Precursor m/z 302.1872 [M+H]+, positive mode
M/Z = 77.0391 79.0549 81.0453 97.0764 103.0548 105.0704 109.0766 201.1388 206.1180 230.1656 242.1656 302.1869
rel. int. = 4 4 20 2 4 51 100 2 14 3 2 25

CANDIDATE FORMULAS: C10H23N9S (+0.7 ppm), C15H28NO3P (-2.5 ppm), C17H23N3O2 (+3.0 ppm), C12H24ClN7 (+5.8 ppm), C12H23F4N3O (+7.3 ppm); 16 CHNOPSFCl formulas within 10 ppm
FORMULA: C17H23N3O2
DIAGNOSTIC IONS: 77.0391 = phenyl
SMILES: CCn1ccnc1CN(CCC(=O)O)Cc1cccc(C)c1
INSTRUMENT: Bruker timsTOF Pro 2
COLLISION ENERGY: stepped 20/40/60 eV
CCS: 168.0
